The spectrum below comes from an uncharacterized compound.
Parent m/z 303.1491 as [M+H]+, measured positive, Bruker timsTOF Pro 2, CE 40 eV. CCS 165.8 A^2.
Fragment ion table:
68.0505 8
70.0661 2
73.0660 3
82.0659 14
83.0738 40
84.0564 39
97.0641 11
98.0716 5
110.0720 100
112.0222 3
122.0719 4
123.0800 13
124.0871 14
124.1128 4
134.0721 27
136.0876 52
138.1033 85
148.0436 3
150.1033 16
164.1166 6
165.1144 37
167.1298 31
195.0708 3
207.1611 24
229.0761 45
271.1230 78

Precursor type [M+H]+; M(neutral) = 303.1491 - 1.0073 = 302.1418 Da.
Elemental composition C12H22N4O3S (+1.9 ppm, RDBE 4), picked from 31 formulas within 10 ppm.
Annotated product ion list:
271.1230 C11H19N4O2S+, loss of methanol (CH4O)
229.0761 C8H13N4O2S+, loss of C4H10O
138.1033 C7H12N3+, loss of C5H11NO3S
136.0876 C7H10N3+, loss of C5H13NO3S
110.0720 C5H8N3+, loss of C7H15NO3S
Structural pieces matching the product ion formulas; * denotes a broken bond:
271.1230 *C(C)CS(=O)(=O)N1CCCC(c2nncn2C)C1
229.0761 *S(=O)(=O)N1CCCC(c2nncn2C)C1
Compound: C1CCC(c2nncn2C)CN1S(=O)(=O)CC(C)OC; Formula: C12H22N4O3S
